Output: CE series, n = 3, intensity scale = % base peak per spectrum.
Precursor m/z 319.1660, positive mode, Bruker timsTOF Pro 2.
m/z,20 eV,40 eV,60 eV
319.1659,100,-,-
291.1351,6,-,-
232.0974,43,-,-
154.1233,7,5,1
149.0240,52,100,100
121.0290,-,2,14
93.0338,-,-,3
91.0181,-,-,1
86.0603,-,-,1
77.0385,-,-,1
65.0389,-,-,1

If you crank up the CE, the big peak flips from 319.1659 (C17H23N2O4+) to 149.0240 (C8H5O3+).
ADDUCT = [M+H]+
FRAGMENTS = 232.0974 C13H14NO3+, 149.0240 C8H5O3+, 121.0290 C7H5O2+
FORMULA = C17H22N2O4
SMILES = C1CN(C(=O)c2cccc3c2OCO3)C(C)C1N1CCOCC1
